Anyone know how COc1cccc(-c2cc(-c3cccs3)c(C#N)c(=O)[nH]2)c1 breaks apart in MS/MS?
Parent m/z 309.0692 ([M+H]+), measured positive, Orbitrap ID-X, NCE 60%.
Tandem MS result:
133.0527 10
240.0367 24
248.0418 84 C15H8N2S+
266.0525 100 C15H10N2OS+
276.0371 19 C16H8N2OS+
293.0399 12 C16H9N2O2S+
294.0478 16 C16H10N2O2S+
